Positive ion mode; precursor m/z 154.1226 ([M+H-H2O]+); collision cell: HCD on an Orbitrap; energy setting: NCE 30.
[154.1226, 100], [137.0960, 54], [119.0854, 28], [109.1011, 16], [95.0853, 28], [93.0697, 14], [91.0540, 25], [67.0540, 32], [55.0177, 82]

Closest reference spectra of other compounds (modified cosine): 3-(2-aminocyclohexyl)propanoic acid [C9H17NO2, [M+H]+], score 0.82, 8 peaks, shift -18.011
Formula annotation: C9H17NO2
Give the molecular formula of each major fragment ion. 137.0960 C9H13O+, 119.0854 C9H11+, 109.1011 C8H13+, 95.0853 C7H11+, 93.0697 C7H9+, 67.0540 C5H7+, 55.0177 C3H3O+
What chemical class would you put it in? Organic acids and derivatives > Carboxylic acids and derivatives > Amino acids, peptides, and analogues
Deduced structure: NCC1(CC(=O)O)CCCCC1
Proposed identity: gabapentin
